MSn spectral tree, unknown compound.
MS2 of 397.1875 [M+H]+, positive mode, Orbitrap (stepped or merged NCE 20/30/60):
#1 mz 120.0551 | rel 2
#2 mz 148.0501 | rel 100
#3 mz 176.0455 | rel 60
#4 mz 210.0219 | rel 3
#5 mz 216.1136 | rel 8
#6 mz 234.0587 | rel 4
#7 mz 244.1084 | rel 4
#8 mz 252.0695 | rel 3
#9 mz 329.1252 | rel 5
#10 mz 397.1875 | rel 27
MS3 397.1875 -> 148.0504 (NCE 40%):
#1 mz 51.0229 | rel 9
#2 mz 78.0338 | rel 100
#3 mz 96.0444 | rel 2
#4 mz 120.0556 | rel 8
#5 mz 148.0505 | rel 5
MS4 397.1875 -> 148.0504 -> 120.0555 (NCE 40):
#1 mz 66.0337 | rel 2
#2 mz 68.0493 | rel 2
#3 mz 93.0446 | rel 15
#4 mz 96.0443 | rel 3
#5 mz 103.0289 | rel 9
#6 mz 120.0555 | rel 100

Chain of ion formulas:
C21H25N4O4+ -(C14H19NO3)-> C7H6N3O+ -(CO)-> C6H6N3+
FORMULA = C21H24N4O4
SMILES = COc1ccc(OC)c(NC(=O)Cn2c(=O)n(C3CCCC3)c3ncccc32)c1
NAME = 2-{3-CYCLOPENTYL-2-OXO-1H,2H,3H-IMIDAZO[4,5-B]PYRIDIN-1-YL}-N-(2,5-DIMETHOXYPHENYL)ACETAMIDE
